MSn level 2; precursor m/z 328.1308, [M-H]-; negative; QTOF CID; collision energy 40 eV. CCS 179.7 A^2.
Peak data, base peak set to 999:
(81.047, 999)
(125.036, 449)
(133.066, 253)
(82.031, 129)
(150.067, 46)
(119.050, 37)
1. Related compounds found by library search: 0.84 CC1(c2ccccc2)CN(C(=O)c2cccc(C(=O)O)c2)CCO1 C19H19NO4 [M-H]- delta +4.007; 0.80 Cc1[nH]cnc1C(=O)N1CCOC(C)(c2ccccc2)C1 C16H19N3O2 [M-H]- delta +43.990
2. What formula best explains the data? C17H19N3O4
3. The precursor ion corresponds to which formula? C17H18N3O4-
4. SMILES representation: Cn1ncc(C(=O)O)c1C(=O)N1CCOC(C)(c2ccccc2)C1
5. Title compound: 1-methyl-5-(2-methyl-2-phenylmorpholine-4-carbonyl)-1H-pyrazole-4-carboxylic acid
